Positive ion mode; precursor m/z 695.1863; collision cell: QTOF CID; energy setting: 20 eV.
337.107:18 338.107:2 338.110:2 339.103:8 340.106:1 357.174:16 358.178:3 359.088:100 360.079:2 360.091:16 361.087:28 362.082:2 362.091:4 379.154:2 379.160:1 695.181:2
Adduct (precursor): [2M+Na]+
Which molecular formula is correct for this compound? C15H17ClN4O3
